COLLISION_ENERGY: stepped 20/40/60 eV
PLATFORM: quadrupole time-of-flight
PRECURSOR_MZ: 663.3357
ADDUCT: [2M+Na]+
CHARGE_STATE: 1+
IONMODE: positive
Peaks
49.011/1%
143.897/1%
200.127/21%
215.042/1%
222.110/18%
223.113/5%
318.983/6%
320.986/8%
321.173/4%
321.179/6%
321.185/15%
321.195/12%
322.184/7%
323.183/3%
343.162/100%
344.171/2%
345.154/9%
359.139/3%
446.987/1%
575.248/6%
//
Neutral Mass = 320.1736
Formula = C17H24N2O4
Precursor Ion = C34H48N4NaO8+
Name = (2R,5S)-5-[1-(3,5-dimethyl-1H-pyrrole-2-carbonyl)piperidin-4-yl]oxolane-2-carboxylic acid
Smiles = Cc1cc(C)c(C(=O)N2CCC(C3CCC(C(=O)O)O3)CC2)[nH]1
